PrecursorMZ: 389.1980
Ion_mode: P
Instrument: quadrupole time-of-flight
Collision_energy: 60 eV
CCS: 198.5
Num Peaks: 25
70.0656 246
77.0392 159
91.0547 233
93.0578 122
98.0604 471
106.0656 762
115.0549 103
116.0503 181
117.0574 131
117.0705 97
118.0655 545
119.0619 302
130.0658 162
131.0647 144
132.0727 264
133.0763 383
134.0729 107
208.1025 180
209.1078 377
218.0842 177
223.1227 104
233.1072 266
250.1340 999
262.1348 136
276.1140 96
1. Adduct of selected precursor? [M+H]+
2. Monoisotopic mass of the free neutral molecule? 388.1899
3. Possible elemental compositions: C14H26FN8O2P (+1.8 ppm), C23H24N4O2 (+2.1 ppm), C23H32OS2 (+3.3 ppm); 88 CHNOPSFCl formulas within 10 ppm
4. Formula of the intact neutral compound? C23H24N4O2
5. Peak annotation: 262.1348 C17H16N3+; 250.1340 C16H16N3+; 233.1072 C16H13N2+; 218.0842 C15H10N2+; 98.0604 C5H8NO+; 91.0547 C7H7+; 77.0392 C6H5+; 70.0656 C4H8N+
6. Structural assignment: CC(=O)N1CCC(C(=O)Nc2cc(-c3cccc(C)c3)nn2-c2ccccc2)C1
